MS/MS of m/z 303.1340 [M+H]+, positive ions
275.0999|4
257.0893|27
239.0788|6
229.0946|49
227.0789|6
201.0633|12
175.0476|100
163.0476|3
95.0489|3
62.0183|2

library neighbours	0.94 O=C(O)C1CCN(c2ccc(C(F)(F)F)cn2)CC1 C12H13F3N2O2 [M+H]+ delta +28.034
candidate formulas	C16H18N2O4 (+0.2 ppm), C14H20F2N2OS (+0.9 ppm), C9H18N8O2S (-2.0 ppm), C13H22ClF3O2 (+2.3 ppm); 19 CHNOPSFCl formulas within 5 ppm
formula	C16H18N2O4
instrument	Orbitrap ID-X
collision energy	NCE 45
